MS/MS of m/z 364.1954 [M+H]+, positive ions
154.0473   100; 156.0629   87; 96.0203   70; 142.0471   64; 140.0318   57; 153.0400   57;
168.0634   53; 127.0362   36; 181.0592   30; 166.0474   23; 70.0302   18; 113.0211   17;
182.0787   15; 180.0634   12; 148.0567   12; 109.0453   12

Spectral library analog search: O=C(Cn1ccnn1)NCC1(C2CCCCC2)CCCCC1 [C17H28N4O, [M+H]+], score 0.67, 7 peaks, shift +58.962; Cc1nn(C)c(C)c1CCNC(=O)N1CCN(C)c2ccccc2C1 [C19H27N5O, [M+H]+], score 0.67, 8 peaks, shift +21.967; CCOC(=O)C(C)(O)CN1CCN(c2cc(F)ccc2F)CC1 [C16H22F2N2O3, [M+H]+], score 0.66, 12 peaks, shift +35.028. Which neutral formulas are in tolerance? C18H23F2N5O (+2.9 ppm), C16H29NO8 (-3.3 ppm), C20H29NO3S (+3.6 ppm); 37 CHNOPSFCl formulas within 10 ppm. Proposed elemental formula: C18H23F2N5O. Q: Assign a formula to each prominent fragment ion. 156.0629 C8H8F2N+, 154.0473 C8H6F2N+, 142.0471 C7H6F2N+, 140.0318 C7H4F2N+, 96.0203 C3H2N3O+. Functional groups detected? amide; aniline nitrogen; benzene ring; aryl fluoride. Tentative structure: CC(C)(C)n1cc(C(=O)N2CCCN(c3ccc(F)c(F)c3)CC2)nn1. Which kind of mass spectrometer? Bruker timsTOF Pro 2. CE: 60 eV. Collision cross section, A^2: 185.0.
